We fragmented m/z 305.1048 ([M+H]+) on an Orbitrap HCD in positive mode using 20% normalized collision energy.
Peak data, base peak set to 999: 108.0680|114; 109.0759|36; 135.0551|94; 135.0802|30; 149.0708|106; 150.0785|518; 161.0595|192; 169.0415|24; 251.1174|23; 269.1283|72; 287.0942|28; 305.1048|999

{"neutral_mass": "304.0979", "precursor_ion": "C16H18ClN2O2+", "fragments": "269.1283 C16H17N2O2+, 161.0595 C10H9O2+, 150.0785 C8H10N2O+, 149.0708 C8H9N2O+, 135.0802 C9H11O+, 135.0551 C7H7N2O+, 109.0759 C6H9N2+, 108.0680 C6H8N2+", "neutral_losses": "ClH (hydrogen chloride) to 269.1283", "formula": "C16H17ClN2O2", "rdbe": "9", "groups": "amide; benzene ring; pyridine; aryl chloride", "smiles": "Cc1cc(C)c(OCC(=O)Nc2cccc(C)n2)c(Cl)c1"}
